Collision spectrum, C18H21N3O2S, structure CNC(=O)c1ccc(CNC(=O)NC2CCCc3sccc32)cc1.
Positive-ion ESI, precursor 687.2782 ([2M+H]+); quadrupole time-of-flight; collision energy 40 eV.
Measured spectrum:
{"mz_array": [137.042, 191.083, 208.108], "intensity_array": [999, 147, 902], "label": ["C8H9S+", "C10H11N2O2+", "C10H14N3O2+"]}
